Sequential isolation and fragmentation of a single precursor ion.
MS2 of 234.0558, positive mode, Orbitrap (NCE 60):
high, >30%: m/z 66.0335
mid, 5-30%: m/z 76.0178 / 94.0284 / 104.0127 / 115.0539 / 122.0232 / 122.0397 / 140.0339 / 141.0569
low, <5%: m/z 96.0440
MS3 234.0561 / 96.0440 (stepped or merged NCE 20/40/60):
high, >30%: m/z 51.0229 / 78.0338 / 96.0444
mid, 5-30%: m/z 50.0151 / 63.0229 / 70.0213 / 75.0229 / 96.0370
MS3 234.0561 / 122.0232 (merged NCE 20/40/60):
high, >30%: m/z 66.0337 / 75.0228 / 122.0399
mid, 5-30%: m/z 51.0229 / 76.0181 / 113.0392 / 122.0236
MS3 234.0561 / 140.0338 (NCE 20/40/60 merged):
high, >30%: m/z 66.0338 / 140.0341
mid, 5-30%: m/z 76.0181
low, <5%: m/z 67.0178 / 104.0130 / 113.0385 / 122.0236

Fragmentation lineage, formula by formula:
C12H9FNO3+, minus C7H3FO2 gives C5H6NO+
C12H9FNO3+, minus C6H5FO gives C6H4NO2+
C12H9FNO3+, minus C6H3F gives C6H6NO3+
adduct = [M+H]+
formula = C12H8FNO3
smiles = O=C(O)c1ccnc(Oc2ccccc2F)c1
